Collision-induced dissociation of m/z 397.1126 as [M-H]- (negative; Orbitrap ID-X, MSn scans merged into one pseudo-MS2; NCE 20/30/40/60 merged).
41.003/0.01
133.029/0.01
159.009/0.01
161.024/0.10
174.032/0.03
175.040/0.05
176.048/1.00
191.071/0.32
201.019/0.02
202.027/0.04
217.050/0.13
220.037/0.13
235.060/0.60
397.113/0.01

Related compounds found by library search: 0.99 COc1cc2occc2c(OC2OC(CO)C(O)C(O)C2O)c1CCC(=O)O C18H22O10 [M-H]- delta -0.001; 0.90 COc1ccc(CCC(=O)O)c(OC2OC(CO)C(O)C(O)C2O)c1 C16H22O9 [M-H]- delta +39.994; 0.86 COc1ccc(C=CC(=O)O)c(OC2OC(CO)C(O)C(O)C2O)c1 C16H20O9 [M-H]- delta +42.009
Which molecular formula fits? C18H22O10
Major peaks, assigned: 235.060 C12H11O5-; 220.037 C11H8O5-; 217.050 C12H9O4-; 191.071 C11H11O3-; 176.048 C10H8O3-
Detected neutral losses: C6H10O5 (an anhydrohexose) to 235.060; C6H12O6 (a hexose) to 217.050
Which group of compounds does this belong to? Organic oxygen compounds > Organooxygen compounds > Carbohydrates and carbohydrate conjugates
Translate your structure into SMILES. COc1c(OC2OC(CO)C(O)C(O)C2O)c(CCC(=O)O)cc2ccoc12
Identified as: Cnidioside B
